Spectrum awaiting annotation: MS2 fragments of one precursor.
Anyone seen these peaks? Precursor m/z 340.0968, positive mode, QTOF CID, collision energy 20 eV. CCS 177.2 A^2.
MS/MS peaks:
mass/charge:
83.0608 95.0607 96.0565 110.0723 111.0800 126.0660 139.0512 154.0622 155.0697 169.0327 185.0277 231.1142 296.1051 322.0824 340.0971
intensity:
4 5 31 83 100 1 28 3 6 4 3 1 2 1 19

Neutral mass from [M+H]+: 340.0968 - 1.0073 = 339.0895 Da.
Accurate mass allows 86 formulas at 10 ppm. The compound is C14H17N3O5S (+1.9 ppm, 8 rings plus double bonds).
Working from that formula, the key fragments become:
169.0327 C8H9O2S+, loss of C6H9N3O3
139.0512 C6H7N2O2+, loss of C8H11NO3S
110.0723 C5H8N3+, loss of C9H10O5S
96.0565 C4H6N3+, loss of C10H12O5S
95.0607 C5H7N2+, loss of C9H11NO5S
83.0608 C4H7N2+, loss of C10H11NO5S
We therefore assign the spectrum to COc1ccc(C)cc1S(=O)(=O)NC(C(=O)O)c1ccnn1C, a compound of formula C14H17N3O5S.
